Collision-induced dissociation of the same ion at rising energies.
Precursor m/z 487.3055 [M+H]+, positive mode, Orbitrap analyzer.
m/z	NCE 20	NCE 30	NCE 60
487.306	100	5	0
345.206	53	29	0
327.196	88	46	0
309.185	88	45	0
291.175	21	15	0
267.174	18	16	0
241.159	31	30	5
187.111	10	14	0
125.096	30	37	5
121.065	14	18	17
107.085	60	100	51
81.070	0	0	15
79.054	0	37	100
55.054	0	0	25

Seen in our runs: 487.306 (C29H43O6+) tops the low-energy scan, 79.054 (C6H7+) tops the high-energy scan.
Fragment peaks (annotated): 345.206 C21H29O4+; 327.196 C21H27O3+; 309.185 C21H25O2+; 291.175 C21H23O+; 267.174 C19H23O+; 241.159 C17H21O+; 187.111 C13H15O+; 125.096 C8H13O+
From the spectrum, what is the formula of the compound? C29H42O6
What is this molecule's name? Hydrocortisone cypionate
Resolved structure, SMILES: CC12CCC(=O)C=C1CCC1C2C(O)CC2(C)C1CCC2(O)C(=O)COC(=O)CCC1CCCC1
